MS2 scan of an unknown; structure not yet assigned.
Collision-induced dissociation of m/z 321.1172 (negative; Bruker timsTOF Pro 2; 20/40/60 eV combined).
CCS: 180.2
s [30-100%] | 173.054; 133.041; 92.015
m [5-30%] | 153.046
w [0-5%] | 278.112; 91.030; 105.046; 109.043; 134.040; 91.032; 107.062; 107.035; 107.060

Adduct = [M-H]-
Neutral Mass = 322.1241
Fragments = 173.054 C7H7F2N2O-, 133.041 C7H5N2O-, 92.015 C5H2NO-
Formula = C15H16F2N4O2
Rdbe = 9
Smiles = Cc1cccc(CNC(=O)Nc2cccc(OCC(F)F)n2)n1
